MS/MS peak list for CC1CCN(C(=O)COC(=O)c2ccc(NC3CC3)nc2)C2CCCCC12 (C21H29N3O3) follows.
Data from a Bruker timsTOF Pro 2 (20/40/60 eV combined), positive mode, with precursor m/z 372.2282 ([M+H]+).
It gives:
{"mz": [161.0716, 372.2293, 166.1596, 179.0823, 133.0765, 152.1438, 98.0967, 134.0605, 109.1015, 110.0975, 106.0654, 118.0530, 219.0769, 149.1079, 81.0702, 135.0921],
 "relInt": [100, 90, 16, 9, 9, 8, 7, 5, 5, 4, 4, 4, 3, 3, 2, 2]}
Collision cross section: 203.5
